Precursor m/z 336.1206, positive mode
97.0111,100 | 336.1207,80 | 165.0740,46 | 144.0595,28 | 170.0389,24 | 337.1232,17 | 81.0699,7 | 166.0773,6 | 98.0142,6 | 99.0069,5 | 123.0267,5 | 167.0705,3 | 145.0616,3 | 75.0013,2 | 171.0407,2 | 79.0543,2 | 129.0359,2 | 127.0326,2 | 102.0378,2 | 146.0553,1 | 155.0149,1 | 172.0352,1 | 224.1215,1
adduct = [M+H]+
formula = C16H21N3OS2
fragments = 165.0740 C10H13S+, 144.0595 C5H10N3S+, 97.0111 C5H5S+
groups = amide; thiophene
smiles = C1CCCC(C(=O)Nc2nnc(C(C)C)s2)(c2cccs2)C1
instrument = Bruker timsTOF Pro 2
collision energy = stepped 20/40/60 eV
ccs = 181.2
